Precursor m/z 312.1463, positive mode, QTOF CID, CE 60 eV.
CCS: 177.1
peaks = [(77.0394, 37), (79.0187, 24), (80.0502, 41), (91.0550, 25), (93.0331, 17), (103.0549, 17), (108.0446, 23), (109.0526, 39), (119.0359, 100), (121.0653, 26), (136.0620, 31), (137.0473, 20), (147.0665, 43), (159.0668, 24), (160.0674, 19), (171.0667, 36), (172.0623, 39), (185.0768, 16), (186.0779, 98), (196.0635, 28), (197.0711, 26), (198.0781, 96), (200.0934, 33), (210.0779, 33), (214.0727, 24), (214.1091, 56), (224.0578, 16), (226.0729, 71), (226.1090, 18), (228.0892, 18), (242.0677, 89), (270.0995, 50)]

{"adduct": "[M+H]+", "fragments": "270.0995 C13H12N5O2+, 242.0677 C11H8N5O2+, 226.0729 C11H8N5O+, 198.0781 C10H8N5+, 119.0359 C5H3N4+", "diagnostic_ions": "136.0620 = protonated adenine; 77.0394 = phenyl", "formula": "C16H17N5O2", "smiles": "c1cc(Nc2ncnc3c2ncn3CC)cc2c1OCCCO2", "name": "N-(3,4-dihydro-2H-1,5-benzodioxepin-7-yl)-9-ethyl-9H-purin-6-amine"}
